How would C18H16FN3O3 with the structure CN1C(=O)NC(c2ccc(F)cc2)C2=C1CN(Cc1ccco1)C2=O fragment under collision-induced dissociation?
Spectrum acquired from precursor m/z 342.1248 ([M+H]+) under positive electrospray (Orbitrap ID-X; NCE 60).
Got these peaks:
42.0336	29	C2H4N+
53.0382	14	C4H5+
81.0330	100	C5H5O+
83.0599	42	C4H7N2+
109.0444	3	C7H6F+
174.0711	2	C11H9FN+
203.0979	3	C12H12FN2+
231.0928	38	C13H12FN2O+
